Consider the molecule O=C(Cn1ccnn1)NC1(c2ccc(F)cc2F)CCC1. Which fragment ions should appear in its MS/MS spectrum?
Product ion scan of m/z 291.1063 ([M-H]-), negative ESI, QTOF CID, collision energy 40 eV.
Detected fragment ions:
tall (over 30%): 135.025 / 162.037 [C9H5FNO-] / 163.057
medium (5 to 30%): 107.036 [C4H3N4-] / 113.021 [C6H3F2-] / 188.053 [C11H7FNO-] / 148.033 / 136.021 / 223.063 [C12H7N4O-]
short (up to 5%): 93.015 [C6H2F-] / 243.068 [C12H8FN4O-] / 94.032 [C5H4NO-] / 190.075 / 120.025 [C7H3FN-] / 174.048 / 79.030
